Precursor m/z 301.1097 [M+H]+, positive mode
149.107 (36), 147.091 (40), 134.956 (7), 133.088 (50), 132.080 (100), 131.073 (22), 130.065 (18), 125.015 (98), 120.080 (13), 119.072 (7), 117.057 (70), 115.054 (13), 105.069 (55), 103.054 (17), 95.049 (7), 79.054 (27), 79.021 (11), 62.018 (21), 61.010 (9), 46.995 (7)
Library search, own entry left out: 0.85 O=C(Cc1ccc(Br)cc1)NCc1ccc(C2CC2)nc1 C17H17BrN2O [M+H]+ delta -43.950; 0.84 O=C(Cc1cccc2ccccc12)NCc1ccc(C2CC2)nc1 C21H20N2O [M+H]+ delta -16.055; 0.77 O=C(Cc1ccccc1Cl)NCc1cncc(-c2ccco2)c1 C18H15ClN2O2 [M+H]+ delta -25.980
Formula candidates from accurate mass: C12H22F2O2S2 (-1.7 ppm), C17H17ClN2O (-1.7 ppm), C10H13F5N4O (+4.9 ppm); 19 CHNOPSFCl formulas within 5 ppm
What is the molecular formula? C17H17ClN2O
PRECURSOR_FORMULA: C17H18ClN2O+
Main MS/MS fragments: 149.107 C9H13N2+, 147.091 C9H11N2+, 133.088 C9H11N+, 132.080 C9H10N+, 131.073 C9H9N+, 125.015 C7H6Cl+, 117.057 C8H7N+, 79.054 C6H7+
Identify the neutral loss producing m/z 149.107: C8H5ClO
Candidate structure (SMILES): c1cc(CC(=O)NCc2cncc(C3CC3)c2)ccc1Cl
Instrument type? Orbitrap ID-X
Which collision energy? NCE 60
